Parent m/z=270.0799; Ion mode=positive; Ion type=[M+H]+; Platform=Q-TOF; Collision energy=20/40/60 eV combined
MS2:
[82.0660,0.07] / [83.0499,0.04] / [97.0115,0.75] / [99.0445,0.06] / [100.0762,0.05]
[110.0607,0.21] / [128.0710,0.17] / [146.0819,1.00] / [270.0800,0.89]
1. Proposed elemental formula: C12H15NO4S
2. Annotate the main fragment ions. 146.0819 C6H12NO3+, 110.0607 C6H8NO+, 97.0115 C5H5S+
3. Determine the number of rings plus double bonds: 6
4. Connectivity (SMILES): O=C(Cc1ccsc1)N1CCC(O)(C(=O)O)CC1
5. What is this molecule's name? 4-hydroxy-1-[2-(thiophen-3-yl)acetyl]piperidine-4-carboxylic acid
